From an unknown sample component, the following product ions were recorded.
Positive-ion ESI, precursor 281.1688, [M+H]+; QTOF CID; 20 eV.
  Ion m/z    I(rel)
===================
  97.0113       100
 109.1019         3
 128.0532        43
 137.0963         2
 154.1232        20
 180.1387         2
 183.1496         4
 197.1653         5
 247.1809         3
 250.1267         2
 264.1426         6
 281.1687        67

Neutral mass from [M+H]+: 281.1688 - 1.0073 = 280.1615 Da.
Candidates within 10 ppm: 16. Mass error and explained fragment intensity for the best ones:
C12H25FN2O2S -2.0 ppm, 42%
C15H24N2OS +2.1 ppm, 100%
C12H22F2N2O3 +6.0 ppm, 17%
C8H21FN8S +7.6 ppm, 76%
We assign C15H24N2OS, which fits the MS/MS peaks best (+2.1 ppm; RDBE = 5).
Annotated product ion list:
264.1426 C15H22NOS+, loss of ammonia (H3N)
197.1653 C11H21N2O+, loss of C4H4S
154.1232 C9H16NO+, loss of C6H9NS
128.0532 C6H10NS+, loss of C9H15NO
97.0113 C5H5S+, loss of C10H20N2O
Interpreted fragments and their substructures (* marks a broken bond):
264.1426 *C1CCCCCCC1C(=O)N(C)Cc1cccs1
197.1653 *CN(C)C(=O)C1CCCCCCC1N
154.1232 *C(=O)C1CCCCCCC1N
128.0532 *N(C)Cc1cccs1
The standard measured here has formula C15H24N2OS and structure C1(N)CCCCCCC1C(=O)N(C)Cc1cccs1.
